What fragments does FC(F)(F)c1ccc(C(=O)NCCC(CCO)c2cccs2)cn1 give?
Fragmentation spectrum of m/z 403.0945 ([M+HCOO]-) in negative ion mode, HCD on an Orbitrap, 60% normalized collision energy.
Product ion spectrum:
41.9982: 47 CNO-
44.9979: 10
68.9955: 4 CF3-
76.0190: 2 C5H2N-
125.0430: 3 C7H9S-
146.0222: 100 C6H3F3N-
189.0283: 3 C7H4F3N2O-
190.0122: 5
215.1305: 7
